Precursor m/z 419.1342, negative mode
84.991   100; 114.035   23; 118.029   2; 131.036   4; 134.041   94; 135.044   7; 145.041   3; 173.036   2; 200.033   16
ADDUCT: [M-H]-
CANDIDATE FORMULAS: C11H22F2N6O9 (-0.4 ppm), C20H19F3N4O3 (+1.3 ppm), C12H27ClFN6O5P (-9.1 ppm); 196 CHNOPSFCl formulas within 10 ppm
FORMULA: C20H19F3N4O3
FRAGMENTS: 200.033 C9H5F3NO-, 145.041 C8H5N2O-, 114.035 C8H4N-, 84.991 CF3O-
GROUPS: amide, urea, benzene ring, indole, trifluoromethyl
SMILES: CN(C)C(=O)Nc1cccc(CNC(=O)c2cc3c(OC(F)(F)F)cccc3[nH]2)c1
INSTRUMENT: Bruker timsTOF Pro 2
COLLISION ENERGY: 60 eV
CCS: 192.7
